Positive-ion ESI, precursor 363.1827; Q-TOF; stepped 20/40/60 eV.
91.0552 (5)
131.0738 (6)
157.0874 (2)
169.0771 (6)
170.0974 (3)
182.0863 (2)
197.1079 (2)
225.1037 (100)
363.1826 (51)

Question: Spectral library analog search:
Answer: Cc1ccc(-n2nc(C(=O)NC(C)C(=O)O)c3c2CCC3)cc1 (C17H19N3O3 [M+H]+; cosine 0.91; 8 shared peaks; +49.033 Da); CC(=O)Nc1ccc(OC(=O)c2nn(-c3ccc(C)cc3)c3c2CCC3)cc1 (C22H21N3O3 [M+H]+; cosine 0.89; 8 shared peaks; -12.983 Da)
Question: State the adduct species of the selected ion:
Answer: [M+H]+
Question: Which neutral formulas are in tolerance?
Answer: C10H27FN6O5S (+1.8 ppm), C11H23FN10OS (-1.9 ppm), C21H22N4O2 (+3.2 ppm), C18H26N4O2S (-6.1 ppm); 64 CHNOPSFCl formulas within 10 ppm
Question: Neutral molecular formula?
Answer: C21H22N4O2
Question: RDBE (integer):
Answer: 13
Question: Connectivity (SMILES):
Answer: COc1ccc(C)nc1NC(=O)c1nn(-c2ccc(C)cc2)c2c1CCC2
